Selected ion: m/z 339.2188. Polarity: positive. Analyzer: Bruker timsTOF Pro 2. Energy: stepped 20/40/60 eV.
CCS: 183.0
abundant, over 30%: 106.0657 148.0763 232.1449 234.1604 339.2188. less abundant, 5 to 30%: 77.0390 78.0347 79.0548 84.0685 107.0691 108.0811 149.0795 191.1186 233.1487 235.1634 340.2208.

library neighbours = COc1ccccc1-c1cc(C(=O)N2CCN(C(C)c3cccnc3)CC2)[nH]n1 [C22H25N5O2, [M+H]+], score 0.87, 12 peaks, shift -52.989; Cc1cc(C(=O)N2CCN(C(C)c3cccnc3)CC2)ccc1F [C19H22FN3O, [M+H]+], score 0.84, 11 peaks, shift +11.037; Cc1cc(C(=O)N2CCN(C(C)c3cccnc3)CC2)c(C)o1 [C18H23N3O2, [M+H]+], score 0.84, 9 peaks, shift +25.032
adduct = [M+H]+
candidate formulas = C20H26N4O (+2.5 ppm), C10H27FN10S (-2.9 ppm), C16H31FO6 (+3.1 ppm), C15H32FN2O3P (-5.7 ppm), C16H32ClFN2O2 (-6.2 ppm); 24 CHNOPSFCl formulas within 10 ppm
formula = C20H26N4O
fragments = 234.1604 C13H20N3O+; 148.0763 C9H10NO+; 106.0657 C7H8N+
smiles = CC(=O)Nc1cccc(CN2CCN(C(C)c3cccnc3)CC2)c1
